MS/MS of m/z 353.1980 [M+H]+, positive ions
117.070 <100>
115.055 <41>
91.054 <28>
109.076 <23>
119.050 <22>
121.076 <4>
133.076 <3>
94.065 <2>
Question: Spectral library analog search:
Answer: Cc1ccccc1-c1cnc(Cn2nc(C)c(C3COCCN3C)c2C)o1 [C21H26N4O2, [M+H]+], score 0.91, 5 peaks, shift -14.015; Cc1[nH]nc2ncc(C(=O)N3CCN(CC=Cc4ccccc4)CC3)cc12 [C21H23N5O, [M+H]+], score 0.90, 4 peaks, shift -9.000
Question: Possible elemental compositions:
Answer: C17H33FO2S2 (+0.3 ppm), C14H30Cl2N6 (-0.5 ppm), C20H24N4O2 (+2.3 ppm), C17H25F5N2 (-8.7 ppm), C13H29N4O5P (+9.0 ppm); 40 CHNOPSFCl formulas within 10 ppm
Question: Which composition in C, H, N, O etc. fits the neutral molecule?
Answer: C20H24N4O2
Question: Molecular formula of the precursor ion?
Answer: C20H25N4O2+
Question: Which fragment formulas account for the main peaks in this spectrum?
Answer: 121.076 C7H9N2+; 109.076 C6H9N2+; 91.054 C7H7+
Question: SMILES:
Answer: Cc1ccc(-c2cnc(CNC3CCOC3c3cn(C)nc3C)o2)cc1
Question: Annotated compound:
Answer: (2R,3S)-2-(1,3-dimethyl-1H-pyrazol-4-yl)-N-{[5-(4-methylphenyl)-1,3-oxazol-2-yl]methyl}oxolan-3-amine
Question: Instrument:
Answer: Bruker timsTOF Pro 2
Question: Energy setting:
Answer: 60 eV
Question: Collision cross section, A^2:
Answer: 190.7
